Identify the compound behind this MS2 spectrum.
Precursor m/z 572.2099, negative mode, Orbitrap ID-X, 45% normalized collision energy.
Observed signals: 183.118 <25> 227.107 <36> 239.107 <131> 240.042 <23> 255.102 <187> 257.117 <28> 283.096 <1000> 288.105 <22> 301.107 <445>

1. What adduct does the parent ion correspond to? [M-H]-
2. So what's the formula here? C33H35NO6S
3. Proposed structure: CC(C)c1ccccc1Cc1cc(C(=O)Nc2ccc(S(=O)(=O)c3ccccc3C(C)(C)C)cc2)c(O)c(O)c1O
4. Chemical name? TW-37
